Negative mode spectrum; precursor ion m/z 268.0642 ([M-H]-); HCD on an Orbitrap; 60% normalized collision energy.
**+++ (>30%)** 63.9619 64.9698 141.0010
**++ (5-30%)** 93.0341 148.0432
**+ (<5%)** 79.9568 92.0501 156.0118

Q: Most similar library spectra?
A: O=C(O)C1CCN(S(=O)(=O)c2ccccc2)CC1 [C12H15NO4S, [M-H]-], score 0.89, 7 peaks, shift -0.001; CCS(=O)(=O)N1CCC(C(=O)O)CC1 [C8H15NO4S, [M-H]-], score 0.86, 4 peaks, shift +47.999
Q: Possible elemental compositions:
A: C13H8FN5O (+0.7 ppm), C9H13F2NO6 (+1.4 ppm), C12H15NO4S (-2.6 ppm), C10H9F2N5O2 (-3.5 ppm), C16H7N5 (+4.9 ppm); 9 CHNOPSFCl formulas within 5 ppm
Q: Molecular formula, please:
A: C12H15NO4S
Q: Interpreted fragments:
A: 148.0432 C5H10NO2S-; 141.0010 C6H5O2S-; 93.0341 C6H5O-; 64.9698 HO2S-; 63.9619 O2S-
Q: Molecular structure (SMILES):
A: O=C(O)c1ccccc1S(=O)(=O)N1CCCCC1
